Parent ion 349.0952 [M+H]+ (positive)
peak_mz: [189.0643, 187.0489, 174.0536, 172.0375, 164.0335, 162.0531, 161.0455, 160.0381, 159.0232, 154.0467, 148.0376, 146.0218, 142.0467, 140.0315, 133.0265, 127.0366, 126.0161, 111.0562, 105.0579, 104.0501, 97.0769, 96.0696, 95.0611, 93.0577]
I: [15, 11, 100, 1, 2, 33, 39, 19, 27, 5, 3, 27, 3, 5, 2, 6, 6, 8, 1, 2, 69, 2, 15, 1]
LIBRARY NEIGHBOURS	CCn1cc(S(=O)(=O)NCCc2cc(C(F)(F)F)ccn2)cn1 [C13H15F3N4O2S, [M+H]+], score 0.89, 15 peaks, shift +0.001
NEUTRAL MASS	348.0868
FORMULA	C13H15F3N4O2S
FRAGMENTS	174.0536 C8H7F3N+, 162.0531 C7H7F3N+, 97.0769 C5H9N2+
SMILES	Cc1c(S(=O)(=O)NCCc2ccc(C(F)(F)F)cn2)cnn1C
INSTRUMENT	Bruker timsTOF Pro 2
COLLISION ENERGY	60 eV
CCS	174.3
